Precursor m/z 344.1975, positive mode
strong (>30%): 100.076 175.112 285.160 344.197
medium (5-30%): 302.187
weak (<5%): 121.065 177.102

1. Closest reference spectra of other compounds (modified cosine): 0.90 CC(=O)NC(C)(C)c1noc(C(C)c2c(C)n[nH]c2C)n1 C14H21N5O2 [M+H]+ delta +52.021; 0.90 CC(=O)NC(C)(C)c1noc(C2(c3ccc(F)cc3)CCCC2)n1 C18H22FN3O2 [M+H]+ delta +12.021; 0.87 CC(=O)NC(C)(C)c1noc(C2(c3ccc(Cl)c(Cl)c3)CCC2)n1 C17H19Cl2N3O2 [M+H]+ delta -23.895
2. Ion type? [M+H]+
3. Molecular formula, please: C19H25N3O3
4. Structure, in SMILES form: COc1ccc(C2(c3nc(C(C)(C)NC(C)=O)no3)CCCC2)cc1
5. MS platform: Bruker timsTOF Pro 2
6. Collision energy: 20 eV
7. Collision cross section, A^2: 181.8
